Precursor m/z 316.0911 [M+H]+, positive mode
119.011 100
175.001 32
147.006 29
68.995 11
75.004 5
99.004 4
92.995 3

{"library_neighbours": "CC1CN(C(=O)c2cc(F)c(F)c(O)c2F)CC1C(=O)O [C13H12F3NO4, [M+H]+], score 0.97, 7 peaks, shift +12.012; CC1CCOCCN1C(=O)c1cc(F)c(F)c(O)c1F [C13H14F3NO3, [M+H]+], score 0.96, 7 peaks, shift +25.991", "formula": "C13H12F3N3O3", "fragments": "175.001 C7H2F3O2+, 147.006 C6H2F3O+, 119.011 C5H2F3+, 99.004 C5HF2+", "smiles": "c1(C)nc(C(CC)NC(=O)c2cc(F)c(F)c(O)c2F)no1", "instrument": "Bruker timsTOF Pro 2", "collision_energy": "60 eV", "ccs": "165.3"}
